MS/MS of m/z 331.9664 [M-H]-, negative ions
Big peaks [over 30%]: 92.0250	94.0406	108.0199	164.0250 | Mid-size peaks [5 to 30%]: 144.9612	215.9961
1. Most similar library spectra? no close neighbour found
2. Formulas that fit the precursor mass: C10H3N7O3S2 (-0.6 ppm), C11H9Cl2N3O3S (-1.5 ppm), C11H4N5O4PS (+4.6 ppm), C10H6ClF2N5S2 (+4.7 ppm); 42 CHNOPSFCl formulas within 5 ppm
3. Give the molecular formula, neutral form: C11H9Cl2N3O3S
4. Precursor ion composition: C11H8Cl2N3O3S-
5. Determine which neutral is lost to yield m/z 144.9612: C5H5N3O3S
6. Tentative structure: COc1nccnc1NS(=O)(=O)c1cccc(Cl)c1Cl
7. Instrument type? Orbitrap ID-X
8. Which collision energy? NCE 60%
